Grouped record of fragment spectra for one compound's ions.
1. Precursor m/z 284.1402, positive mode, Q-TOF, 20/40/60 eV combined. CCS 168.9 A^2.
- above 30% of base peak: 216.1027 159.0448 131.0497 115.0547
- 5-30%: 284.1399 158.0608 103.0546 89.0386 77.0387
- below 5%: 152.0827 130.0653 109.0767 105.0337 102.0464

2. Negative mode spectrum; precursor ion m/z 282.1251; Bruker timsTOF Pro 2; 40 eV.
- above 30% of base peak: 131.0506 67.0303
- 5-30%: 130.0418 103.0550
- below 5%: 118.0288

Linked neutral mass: 283.1329 from 284.1402 as [M+H]+, 283.1324 from 282.1251 as [M-H]-
formula: C16H17N3O2
fragments: from the [M+H]+ precursor, 216.1027 C13H14NO2+; 159.0448 C10H7O2+; 131.0497 C9H7O+; 115.0547 C9H7+; 103.0546 C8H7+
smiles: CC(Cn1cccn1)NC(=O)C1=Cc2ccccc2OC1
name: N-[1-(1H-pyrazol-1-yl)propan-2-yl]-2H-chromene-3-carboxamide
